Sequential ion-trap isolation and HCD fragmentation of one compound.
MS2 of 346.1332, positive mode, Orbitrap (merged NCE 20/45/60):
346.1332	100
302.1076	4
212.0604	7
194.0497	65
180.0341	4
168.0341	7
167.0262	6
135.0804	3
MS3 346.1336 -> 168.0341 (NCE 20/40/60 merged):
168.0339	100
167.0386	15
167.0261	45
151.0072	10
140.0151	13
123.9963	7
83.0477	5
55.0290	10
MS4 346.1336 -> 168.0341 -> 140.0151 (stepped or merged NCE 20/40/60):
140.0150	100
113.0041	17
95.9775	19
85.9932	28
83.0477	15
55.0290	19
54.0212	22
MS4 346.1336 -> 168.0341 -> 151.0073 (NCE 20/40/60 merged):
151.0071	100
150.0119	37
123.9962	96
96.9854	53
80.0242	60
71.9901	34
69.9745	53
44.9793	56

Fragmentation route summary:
C16H20N5O2S+ -(C11H14O2)-> C5H6N5S+ -(CH2N)-> C4H4N4S+
C16H20N5O2S+ -(C11H14O2)-> C5H6N5S+ -(H3N)-> C5H3N4S+
1. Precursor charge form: [M+H]+
2. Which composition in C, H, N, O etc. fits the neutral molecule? C16H19N5O2S
3. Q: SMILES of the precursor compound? O(CCn1c(SCCO)nc2c(N)ncnc21)c1ccc(C)cc1
